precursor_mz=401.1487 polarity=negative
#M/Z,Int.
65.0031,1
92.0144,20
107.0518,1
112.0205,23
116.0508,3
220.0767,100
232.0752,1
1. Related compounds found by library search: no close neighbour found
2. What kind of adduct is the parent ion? [M-H]-
3. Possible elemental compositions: C22H21F3N2O2 (+1.2 ppm), C14H20F2N8O4 (-3.9 ppm), C21H29Cl2FO2 (+7.7 ppm), C14H31ClN4O3S2 (+8.4 ppm); 137 CHNOPSFCl formulas within 10 ppm
4. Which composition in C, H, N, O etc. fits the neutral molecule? C22H21F3N2O2
5. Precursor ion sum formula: C22H20F3N2O2-
6. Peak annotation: 220.0767 C15H10NO-, 116.0508 C8H6N-, 112.0205 C5H3FNO-
7. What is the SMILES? COc1ccc(C(CNC(=O)C2CC2C(F)(F)F)c2c[nH]c3ccccc23)cc1
8. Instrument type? Bruker timsTOF Pro 2
9. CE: 60 eV
10. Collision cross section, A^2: 198.6
